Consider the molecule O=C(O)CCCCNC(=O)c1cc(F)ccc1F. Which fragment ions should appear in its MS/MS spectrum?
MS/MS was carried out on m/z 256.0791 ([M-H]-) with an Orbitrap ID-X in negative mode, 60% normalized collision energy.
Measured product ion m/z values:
+++ over 30%: 41.9982 [CNO-]; 93.0145 [C6H2F-]; 113.0208 [C6H3F2-]. + up to 5%: 73.0083 [C6H-].
